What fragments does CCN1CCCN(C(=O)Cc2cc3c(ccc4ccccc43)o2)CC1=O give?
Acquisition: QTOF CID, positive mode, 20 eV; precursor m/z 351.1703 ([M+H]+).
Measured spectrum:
m/z,intensità [%]
115.124,7
143.119,40
181.066,4
209.060,100
351.171,24
Ion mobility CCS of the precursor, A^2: 174.4
